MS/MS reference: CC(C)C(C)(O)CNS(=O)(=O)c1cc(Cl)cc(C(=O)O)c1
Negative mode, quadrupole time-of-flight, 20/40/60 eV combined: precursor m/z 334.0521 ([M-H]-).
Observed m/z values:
100.077 [0.02] 111.001 [0.13] 116.108 [0.04] 126.012 [0.10] 126.995 [0.02] 174.963 [0.36] 189.974 [0.75] 290.062 [1.00] 334.053 [0.38].
CCS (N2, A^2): 170.0
